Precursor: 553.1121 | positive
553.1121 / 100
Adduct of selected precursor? [M+H]+
Formula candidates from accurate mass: C18H23Cl2FN8O7 (-0.5 ppm), C31H20O10 (-1.5 ppm), C27H25ClN4O3S2 (-1.5 ppm), C16H18F6N6O9 (+1.6 ppm), C18H23F6N4O5PS (+3.1 ppm); 396 CHNOPSFCl formulas within 5 ppm
Best-fit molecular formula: C31H20O10
Which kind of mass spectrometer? Orbitrap ID-X
Energy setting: NCE 20%
